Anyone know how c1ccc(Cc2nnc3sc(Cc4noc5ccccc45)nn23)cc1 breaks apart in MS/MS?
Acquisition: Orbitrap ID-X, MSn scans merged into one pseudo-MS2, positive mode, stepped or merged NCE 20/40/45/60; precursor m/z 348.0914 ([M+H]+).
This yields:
348.091:1000
230.062:230
203.051:193
91.054:159
190.043:143
132.068:126
202.043:69
131.060:56
